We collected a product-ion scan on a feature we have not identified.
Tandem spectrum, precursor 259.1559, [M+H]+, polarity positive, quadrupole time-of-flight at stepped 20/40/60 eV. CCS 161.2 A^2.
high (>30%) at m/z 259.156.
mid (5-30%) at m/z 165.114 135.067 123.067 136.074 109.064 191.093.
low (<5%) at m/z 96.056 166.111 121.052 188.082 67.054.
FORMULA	C14H18N4O
SMILES	O=C(Nc1cncnc1N1CCCC1)C1CC=CC1
NAME	N-[4-(pyrrolidin-1-yl)pyrimidin-5-yl]cyclopent-3-ene-1-carboxamide
